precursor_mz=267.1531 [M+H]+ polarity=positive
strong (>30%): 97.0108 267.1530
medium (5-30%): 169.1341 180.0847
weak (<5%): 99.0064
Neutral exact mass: 266.1453
Formula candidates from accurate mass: C14H22N2OS (+2.0 ppm), C9H17F3N6 (-3.2 ppm), C13H27ClOS (-4.8 ppm); 14 CHNOPSFCl formulas within 10 ppm
Formula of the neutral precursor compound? C14H22N2OS
Major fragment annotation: 180.0847 C10H14NS+, 169.1341 C9H17N2O+, 97.0108 C5H5S+
Putative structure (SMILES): C(C)CC(=O)NC1CCCN(Cc2cccs2)C1
Proposed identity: N-{1-[(thiophen-2-yl)methyl]piperidin-3-yl}butanamide
Instrument: Bruker timsTOF Pro 2
Energy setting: 20 eV
CCS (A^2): 161.1
